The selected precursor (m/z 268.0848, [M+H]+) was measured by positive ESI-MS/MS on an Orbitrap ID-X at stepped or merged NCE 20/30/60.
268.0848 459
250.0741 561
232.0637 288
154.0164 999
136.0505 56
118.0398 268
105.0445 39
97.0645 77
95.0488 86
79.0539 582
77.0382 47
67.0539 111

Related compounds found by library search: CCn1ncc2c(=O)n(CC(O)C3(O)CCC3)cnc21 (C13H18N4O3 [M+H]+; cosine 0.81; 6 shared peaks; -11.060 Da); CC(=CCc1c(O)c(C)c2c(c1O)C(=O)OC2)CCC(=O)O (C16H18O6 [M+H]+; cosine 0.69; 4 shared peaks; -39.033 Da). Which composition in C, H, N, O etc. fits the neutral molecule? C12H14ClN3O2. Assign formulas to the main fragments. 250.0741 C12H13ClN3O+; 232.0637 C12H11ClN3+; 154.0164 C6H5ClN3+; 118.0398 C6H4N3+; 79.0539 C6H7+. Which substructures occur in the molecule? alcohol; pyrimidine; aryl chloride. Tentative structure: OCC1CC(n2ccc3c(Cl)ncnc32)CC1O.
